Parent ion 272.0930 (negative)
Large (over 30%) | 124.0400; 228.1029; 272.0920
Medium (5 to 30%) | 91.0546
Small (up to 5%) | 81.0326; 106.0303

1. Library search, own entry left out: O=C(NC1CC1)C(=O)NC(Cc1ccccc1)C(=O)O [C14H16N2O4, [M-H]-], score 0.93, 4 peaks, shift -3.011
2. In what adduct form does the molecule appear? [M-H]-
3. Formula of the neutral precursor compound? C15H15NO4
4. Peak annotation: 228.1029 C14H14NO2-, 124.0400 C6H6NO2-, 106.0303 C6H4NO-, 91.0546 C7H7-, 81.0326 C5H5O-
5. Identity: 3-{2-[(2-methylfuran-3-yl)formamido]ethyl}benzoic acid
6. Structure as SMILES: Cc1occc1C(=O)NCCc1cccc(C(=O)O)c1
7. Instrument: Bruker timsTOF Pro 2
8. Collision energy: 20 eV
9. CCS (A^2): 181.7
